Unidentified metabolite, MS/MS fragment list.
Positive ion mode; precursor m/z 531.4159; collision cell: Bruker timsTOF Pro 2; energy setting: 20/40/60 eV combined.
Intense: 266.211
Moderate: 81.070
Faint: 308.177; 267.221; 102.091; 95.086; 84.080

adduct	[2M+H]+
formula	C16H27NO2
groups	amide; alcohol; pyrrolidine
smiles	CC1CN(C(=O)C2CCC3CCCCC3C2)CC1O
